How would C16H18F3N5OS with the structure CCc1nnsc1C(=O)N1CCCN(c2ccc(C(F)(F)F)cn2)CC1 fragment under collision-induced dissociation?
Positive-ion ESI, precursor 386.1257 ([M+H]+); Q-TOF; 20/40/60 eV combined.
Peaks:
358.120 66
244.106 36 C11H13F3N3+
203.080 41 C9H10F3N2+
201.064 27 C9H8F3N2+
189.064 40 C8H8F3N2+
175.048 32 C7H6F3N2+
113.006 100
84.975 36
CCS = 179.8
